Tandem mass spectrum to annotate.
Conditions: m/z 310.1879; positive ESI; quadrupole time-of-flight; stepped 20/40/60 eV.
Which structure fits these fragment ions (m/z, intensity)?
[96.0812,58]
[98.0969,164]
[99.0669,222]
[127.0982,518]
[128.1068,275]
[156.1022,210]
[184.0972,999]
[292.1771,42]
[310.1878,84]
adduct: [M+H]+
precursor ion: C14H24N5O3+
fragments: 184.0972 C9H14NO3+; 128.1068 C7H14NO+; 127.0982 C5H11N4+
formula: C14H23N5O3
smiles: CCn1nc(C)nc1NC(=O)CN1CCCCC(OC)C1=O
